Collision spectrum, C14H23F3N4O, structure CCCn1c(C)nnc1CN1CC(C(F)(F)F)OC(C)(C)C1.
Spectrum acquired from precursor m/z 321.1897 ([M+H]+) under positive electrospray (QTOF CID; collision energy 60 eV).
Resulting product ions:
over 30% | 140.0324 [C4H5F3NO+], 196.0953 [C8H13F3NO+]
5 to 30% | 84.0564 [C3H6N3+], 124.0377 [C4H5F3N+], 126.0533 [C4H7F3N+], 126.1033 [C6H12N3+], 138.0536 [C5H7F3N+], 142.0477 [C4H7F3NO+], 154.0480 [C5H7F3NO+], 166.0850 [C7H11F3N+], 180.0636 [C7H9F3NO+], 181.0719
